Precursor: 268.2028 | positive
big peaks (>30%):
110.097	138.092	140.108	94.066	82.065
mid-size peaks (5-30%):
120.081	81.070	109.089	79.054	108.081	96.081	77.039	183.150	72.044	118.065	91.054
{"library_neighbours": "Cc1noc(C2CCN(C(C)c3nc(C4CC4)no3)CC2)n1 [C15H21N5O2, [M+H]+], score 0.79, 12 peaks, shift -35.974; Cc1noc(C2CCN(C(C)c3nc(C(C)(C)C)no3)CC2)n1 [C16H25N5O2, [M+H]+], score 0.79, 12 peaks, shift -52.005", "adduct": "[M+H]+", "formula": "C14H25N3O2", "fragments": "140.108 C8H14NO+; 138.092 C8H12NO+; 110.097 C7H12N+; 94.066 C6H8N+; 82.065 C5H8N+", "smiles": "C=CCNC(=O)C(C)N1CCC(C(=O)NCC)CC1", "instrument": "Bruker timsTOF Pro 2", "collision_energy": "60 eV"}
